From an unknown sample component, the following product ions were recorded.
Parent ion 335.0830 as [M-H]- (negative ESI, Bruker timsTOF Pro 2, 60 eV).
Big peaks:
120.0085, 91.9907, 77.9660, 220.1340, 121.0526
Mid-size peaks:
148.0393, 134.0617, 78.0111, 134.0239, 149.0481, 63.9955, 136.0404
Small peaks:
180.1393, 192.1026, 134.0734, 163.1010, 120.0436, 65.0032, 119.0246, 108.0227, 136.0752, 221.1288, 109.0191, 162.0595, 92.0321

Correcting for [M-H]-, the parent compound comes out at 335.0830 + 1.0073 = 336.0903 Da.
Of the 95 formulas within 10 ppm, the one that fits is C13H21ClN2O4S (-2.3 ppm, RDBE 4).
Going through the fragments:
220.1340 C13H18NO2-, loss of ClH2NO2S
192.1026 C11H14NO2-, loss of C2H6ClNO2S
148.0393 C8H6NO2-, loss of C5H14ClNO2S
136.0404 C7H6NO2-, loss of C6H14ClNO2S
134.0239 C7H4NO2-, loss of C6H16ClNO2S
77.9660 NO2S-, loss of C13H20ClNO2
The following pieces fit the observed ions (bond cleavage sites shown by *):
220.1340 *c1cc(C(=O)N(CC)CC(CC)CC)oc1*
77.9660 *S(N)(=O)=O
Annotation: CCC(CC)CN(CC)C(=O)c1cc(S(N)(=O)=O)c(Cl)o1, C13H21ClN2O4S
